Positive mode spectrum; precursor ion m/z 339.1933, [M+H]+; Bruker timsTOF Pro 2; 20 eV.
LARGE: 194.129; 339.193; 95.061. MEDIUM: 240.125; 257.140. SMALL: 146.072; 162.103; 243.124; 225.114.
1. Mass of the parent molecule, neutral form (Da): 338.1855
2. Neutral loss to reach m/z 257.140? C4H6N2
3. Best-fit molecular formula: C18H22N6O
4. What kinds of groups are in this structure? methoxy, tertiary amine, pyridine, pyrrolidine, imidazole, pyrazole
5. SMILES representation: COC1CC(c2nc(-c3cccnc3)c[nH]2)N(Cc2cnn(C)c2)C1
